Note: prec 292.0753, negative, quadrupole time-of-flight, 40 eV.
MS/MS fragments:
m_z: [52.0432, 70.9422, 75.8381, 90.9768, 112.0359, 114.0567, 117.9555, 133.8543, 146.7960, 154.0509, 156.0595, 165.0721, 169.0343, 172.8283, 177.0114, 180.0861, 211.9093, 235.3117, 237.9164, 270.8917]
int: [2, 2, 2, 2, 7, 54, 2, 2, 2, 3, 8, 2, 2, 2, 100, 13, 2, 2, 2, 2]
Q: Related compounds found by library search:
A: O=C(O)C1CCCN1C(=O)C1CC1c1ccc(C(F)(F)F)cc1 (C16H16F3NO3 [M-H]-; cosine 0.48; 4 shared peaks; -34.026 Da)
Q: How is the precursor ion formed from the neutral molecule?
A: [M-H]-
Q: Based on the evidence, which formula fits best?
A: C15H16ClNO3
Q: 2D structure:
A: O=C(O)C1CCCN1C(=O)C1CC1c1ccccc1Cl
